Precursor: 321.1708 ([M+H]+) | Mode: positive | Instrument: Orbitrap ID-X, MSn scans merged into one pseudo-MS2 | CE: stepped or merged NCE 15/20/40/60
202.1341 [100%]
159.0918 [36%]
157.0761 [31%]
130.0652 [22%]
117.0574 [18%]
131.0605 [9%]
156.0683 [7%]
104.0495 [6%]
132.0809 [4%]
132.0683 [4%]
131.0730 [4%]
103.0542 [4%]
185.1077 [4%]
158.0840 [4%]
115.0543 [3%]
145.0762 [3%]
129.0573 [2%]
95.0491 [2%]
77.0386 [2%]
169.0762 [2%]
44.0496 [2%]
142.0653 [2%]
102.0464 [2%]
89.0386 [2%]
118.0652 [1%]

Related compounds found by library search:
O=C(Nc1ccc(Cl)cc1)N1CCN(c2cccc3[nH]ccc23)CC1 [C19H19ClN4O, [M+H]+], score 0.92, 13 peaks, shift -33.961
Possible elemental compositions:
C19H20N4O (-0.6 ppm), C13H25ClF4N2 (-2.2 ppm), C16H29FOS2 (-2.7 ppm), C16H21FN4O2 (-4.2 ppm), C12H17FN10 (+4.2 ppm); 15 CHNOPSFCl formulas within 5 ppm
Which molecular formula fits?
C19H20N4O
What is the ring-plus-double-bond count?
12
Propose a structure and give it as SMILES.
O=C(Nc1ccccc1)N1CCN(c2cccc3[nH]ccc23)CC1
Name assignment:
iGOT1-01
